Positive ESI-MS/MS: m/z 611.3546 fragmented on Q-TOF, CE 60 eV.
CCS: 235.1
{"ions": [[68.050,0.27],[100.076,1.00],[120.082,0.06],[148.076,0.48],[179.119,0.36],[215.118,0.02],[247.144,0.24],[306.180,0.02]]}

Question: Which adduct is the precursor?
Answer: [2M+H]+
Question: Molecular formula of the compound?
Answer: C16H23N3O3
Question: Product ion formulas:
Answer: 247.144 C14H19N2O2+, 179.119 C10H15N2O+, 148.076 C9H10NO+, 120.082 C8H10N+, 100.076 C5H10NO+, 68.050 C4H6N+
Question: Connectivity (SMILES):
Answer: O=C(C1CC(OC)CN1)N(C)Cc1ccc(C(=O)NC)cc1
Question: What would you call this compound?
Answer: (2S,4S)-4-methoxy-N-methyl-N-{[4-(methylcarbamoyl)phenyl]methyl}pyrrolidine-2-carboxamide
